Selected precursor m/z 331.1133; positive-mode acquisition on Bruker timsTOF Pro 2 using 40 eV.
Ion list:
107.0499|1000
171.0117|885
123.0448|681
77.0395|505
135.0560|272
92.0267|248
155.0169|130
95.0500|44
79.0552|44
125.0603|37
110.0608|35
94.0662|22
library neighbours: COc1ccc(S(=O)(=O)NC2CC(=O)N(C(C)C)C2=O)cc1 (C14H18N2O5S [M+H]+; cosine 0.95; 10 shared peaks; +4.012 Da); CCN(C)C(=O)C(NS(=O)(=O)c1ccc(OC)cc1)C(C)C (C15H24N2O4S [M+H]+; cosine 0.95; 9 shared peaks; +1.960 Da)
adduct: [M+H]+
candidate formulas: C8H23N6O2PS2 (-0.4 ppm), C17H18F4S (-1.5 ppm), C14H19FN2O4S (+3.2 ppm), C16H17F3O4 (-5.7 ppm), C8H20FN6O3PS (+6.4 ppm); 77 CHNOPSFCl formulas within 10 ppm
formula: C14H19FN2O4S
smiles: COc1ccc(S(=O)(=O)N2CC(NC(=O)C(C)(C)F)C2)cc1
